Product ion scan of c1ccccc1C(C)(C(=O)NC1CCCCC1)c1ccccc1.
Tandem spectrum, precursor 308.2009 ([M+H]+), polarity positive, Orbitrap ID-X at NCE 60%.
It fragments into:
120.080 (100, C8H10N+), 103.054 (33, C8H7+), 55.054 (23, C4H7+), 181.101 (21, C14H13+), 148.075 (13, C9H10NO+), 166.078 (9, C13H10+), 83.085 (7, C6H11+), 42.034 (4, C2H4N+)
